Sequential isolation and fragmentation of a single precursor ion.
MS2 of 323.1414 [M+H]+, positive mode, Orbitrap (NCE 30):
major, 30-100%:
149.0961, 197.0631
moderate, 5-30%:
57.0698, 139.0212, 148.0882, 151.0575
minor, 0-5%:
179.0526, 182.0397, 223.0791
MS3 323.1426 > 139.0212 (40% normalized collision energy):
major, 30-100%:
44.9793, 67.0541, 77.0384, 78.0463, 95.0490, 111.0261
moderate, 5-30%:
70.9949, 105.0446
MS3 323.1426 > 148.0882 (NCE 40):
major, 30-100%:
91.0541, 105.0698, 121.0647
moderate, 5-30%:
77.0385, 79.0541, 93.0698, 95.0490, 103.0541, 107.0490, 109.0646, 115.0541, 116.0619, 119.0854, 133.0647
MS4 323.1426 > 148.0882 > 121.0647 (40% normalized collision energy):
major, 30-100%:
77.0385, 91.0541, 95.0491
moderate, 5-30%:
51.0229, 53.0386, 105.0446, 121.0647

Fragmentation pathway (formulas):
C16H23N2O3S+ -(C9H16N2O2)-> C7H7OS+
C16H23N2O3S+ -(C6H11N2O2S)-> C10H12O+ -(C2H3)-> C8H9O+
{"formula": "C16H22N2O3S", "smiles": "CCOc1ccc(C(C)(C)C)cc1S(=O)(=O)n1ccc(C)n1"}
